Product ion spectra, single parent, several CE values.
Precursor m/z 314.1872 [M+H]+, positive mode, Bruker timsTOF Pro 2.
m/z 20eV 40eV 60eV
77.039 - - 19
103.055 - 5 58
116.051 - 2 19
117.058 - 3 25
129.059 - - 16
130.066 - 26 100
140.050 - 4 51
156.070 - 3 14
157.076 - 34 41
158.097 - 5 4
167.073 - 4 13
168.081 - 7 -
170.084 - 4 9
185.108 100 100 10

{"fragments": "185.108 C12H13N2+; 167.073 C12H9N+; 157.076 C10H9N2+; 156.070 C10H8N2+; 140.050 C10H6N+; 77.039 C6H5+", "formula": "C18H23N3O2", "smiles": "C(C(=O)O)C1CCCN1Cc1cn(CC)nc1-c1ccccc1"}
